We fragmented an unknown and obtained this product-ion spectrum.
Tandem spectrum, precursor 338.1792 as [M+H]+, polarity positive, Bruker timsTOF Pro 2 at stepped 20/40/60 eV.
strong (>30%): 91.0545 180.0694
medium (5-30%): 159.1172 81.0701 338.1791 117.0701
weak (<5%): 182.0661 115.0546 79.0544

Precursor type [M+H]+; M(neutral) = 338.1792 - 1.0073 = 337.1719 Da.
Taking C18H27NO3S from the 29 candidates at 10 ppm (+2.3 ppm error, RDBE 6).
Diagnostic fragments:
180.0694 C6H14NO3S+, loss of C12H14
159.1172 C12H15+, loss of C6H13NO3S
117.0701 C9H9+, loss of C9H19NO3S
91.0545 C7H7+, loss of C11H21NO3S; benzyl/tropylium
81.0701 C6H9+, loss of C12H19NO3S
Fragmentation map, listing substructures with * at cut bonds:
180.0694 *NC(=O)CS(=O)(=O)CC(C)C
159.1172 *C1CCCC1Cc1ccccc1
117.0701 *CC(*)Cc1ccccc1
91.0545 *Cc1ccccc1
Solution: N-(2-benzylcyclopentyl)-2-(2-methylpropanesulfonyl)acetamide (C18H27NO3S), SMILES C1CCC(Cc2ccccc2)C1NC(=O)CS(=O)(=O)CC(C)C.
